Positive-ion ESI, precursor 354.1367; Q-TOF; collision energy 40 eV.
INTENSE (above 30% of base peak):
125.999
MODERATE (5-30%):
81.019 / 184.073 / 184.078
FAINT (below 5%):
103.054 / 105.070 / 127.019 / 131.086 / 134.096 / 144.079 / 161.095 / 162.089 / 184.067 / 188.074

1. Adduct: [M+Na]+
2. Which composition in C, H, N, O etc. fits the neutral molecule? C16H21N5OS
3. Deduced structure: CNC(=O)C(Cc1ccccc1)Sc1nnnn1C1CCCC1
4. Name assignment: 2-[(1-cyclopentyl-1H-1,2,3,4-tetrazol-5-yl)sulfanyl]-N-methyl-3-phenylpropanamide
